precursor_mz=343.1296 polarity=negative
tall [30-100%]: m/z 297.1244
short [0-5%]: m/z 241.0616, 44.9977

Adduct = [M+HCOO]-
Formula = C17H18N2O3
Fragments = 297.1244 C17H17N2O3-
Smiles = CC1(C)CC(NC(=O)c2cc[nH]c(=O)c2)c2ccccc2O1
Instrument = Orbitrap ID-X
Collision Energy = NCE 20%
